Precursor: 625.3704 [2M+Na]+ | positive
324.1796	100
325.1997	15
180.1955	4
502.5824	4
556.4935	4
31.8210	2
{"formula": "C16H23N5O", "precursor_ion": "C32H46N10NaO2+", "instrument": "Bruker timsTOF Pro 2", "collision_energy": "40 eV", "ccs": "227.7"}
